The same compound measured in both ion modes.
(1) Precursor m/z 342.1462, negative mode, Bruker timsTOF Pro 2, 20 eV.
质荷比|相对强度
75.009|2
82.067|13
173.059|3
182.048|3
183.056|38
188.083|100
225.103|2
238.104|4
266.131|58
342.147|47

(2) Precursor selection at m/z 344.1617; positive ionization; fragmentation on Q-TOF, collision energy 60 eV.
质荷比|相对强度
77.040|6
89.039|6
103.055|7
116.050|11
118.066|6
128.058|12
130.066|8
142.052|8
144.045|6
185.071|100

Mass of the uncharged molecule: 343.1535 from 342.1462 as [M-H]-, 343.1544 from 344.1617 as [M+H]+.
Molecular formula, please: C18H21N3O4
Dominant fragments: from the [M+H]+ precursor, 185.071 C11H9N2O+, 142.052 C9H6N2+, 89.039 C7H5+, 77.040 C6H5+
Structure, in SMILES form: COCC1(C(=O)O)CCCN1C(=O)c1cnn(C)c1-c1ccccc1
